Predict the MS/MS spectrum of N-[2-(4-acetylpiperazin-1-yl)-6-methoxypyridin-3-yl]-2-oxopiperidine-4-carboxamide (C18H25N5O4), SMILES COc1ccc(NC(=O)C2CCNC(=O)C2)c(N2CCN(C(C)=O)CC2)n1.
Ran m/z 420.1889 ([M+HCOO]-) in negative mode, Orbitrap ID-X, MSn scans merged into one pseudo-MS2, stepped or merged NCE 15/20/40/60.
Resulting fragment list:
abundant: 374.1831 [C18H24N5O4-] | less abundant: 58.0296 [C2H4NO-], 134.0358 [C6H4N3O-], 148.0513 [C7H6N3O-], 162.0670 [C8H8N3O-], 219.0883 [C10H11N4O2-], 249.1355 [C12H17N4O2-], 261.0990 [C12H13N4O3-]
